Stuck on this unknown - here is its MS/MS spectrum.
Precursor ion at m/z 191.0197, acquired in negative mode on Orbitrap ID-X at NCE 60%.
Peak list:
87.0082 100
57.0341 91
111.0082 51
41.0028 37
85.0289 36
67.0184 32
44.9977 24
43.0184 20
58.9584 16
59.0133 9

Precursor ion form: [M-H]-. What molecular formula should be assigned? C6H8O7. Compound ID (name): citric acid. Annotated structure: O=C(O)CC(O)(CC(=O)O)C(=O)O.
